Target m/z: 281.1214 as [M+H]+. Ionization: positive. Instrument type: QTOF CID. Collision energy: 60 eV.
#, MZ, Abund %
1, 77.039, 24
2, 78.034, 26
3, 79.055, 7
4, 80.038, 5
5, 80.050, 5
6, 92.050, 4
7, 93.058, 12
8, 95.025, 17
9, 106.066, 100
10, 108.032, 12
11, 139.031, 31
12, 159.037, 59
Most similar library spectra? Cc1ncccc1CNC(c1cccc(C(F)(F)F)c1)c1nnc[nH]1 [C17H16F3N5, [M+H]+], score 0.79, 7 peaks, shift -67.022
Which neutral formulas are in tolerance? C13H14F2N4O (+2.0 ppm), C15H20O3S (+2.9 ppm), C13H17FN4S (-6.0 ppm), C11H20O8 (-6.0 ppm); 21 CHNOPSFCl formulas within 10 ppm
Composition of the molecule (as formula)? C13H14F2N4O
Assigned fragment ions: 159.037 C6H5F2N2O+, 139.031 C6H4FN2O+, 108.032 C5H4N2O+, 106.066 C7H8N+, 95.025 C4H3N2O+
Elucidated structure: O=C(NCCc1cccnc1)c1ccn(CC(F)F)n1
